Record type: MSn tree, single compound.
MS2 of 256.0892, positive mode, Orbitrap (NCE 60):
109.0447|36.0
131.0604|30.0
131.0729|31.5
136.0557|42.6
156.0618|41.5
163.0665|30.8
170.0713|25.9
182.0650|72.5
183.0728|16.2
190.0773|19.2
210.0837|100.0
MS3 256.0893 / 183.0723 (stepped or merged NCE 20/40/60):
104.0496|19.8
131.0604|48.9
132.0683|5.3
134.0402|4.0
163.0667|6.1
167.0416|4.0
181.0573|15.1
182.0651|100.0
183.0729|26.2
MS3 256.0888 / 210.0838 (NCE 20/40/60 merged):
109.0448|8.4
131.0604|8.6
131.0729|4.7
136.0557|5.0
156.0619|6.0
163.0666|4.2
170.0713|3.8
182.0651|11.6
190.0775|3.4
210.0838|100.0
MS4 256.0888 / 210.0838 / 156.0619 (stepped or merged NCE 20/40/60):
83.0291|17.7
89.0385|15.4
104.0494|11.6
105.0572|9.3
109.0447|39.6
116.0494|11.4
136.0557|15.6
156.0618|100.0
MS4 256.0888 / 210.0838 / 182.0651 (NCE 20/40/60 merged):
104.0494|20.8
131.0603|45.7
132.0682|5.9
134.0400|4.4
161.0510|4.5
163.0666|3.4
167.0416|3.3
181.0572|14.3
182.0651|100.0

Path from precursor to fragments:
C11H12F2N3O2+, minus CH2O2 gives C10H10F2N3+, minus C2H2N2 gives C8H8F2N+
C11H12F2N3O2+, minus CH2O2 gives C10H10F2N3+, minus CH2N gives C9H8F2N2+
{"adduct": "[M+H]+", "formula": "C11H11F2N3O2", "smiles": "c1(C)cc(C(F)F)c2c(C)nn(CC(=O)O)c2n1"}
